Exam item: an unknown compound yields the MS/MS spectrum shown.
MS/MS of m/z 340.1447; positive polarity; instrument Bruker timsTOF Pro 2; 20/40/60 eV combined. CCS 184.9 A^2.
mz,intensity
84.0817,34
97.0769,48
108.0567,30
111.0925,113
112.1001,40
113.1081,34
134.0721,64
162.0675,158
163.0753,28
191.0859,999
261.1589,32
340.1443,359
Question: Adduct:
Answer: [M+H]+
Question: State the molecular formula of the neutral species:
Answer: C14H21N5O3S
Question: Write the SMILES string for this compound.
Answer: CC1CN(Cc2cc(-c3cnn(C)c3)no2)CCN1S(C)(=O)=O
Question: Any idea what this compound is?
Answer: (2S)-1-methanesulfonyl-2-methyl-4-{[3-(1-methyl-1H-pyrazol-4-yl)-1,2-oxazol-5-yl]methyl}piperazine
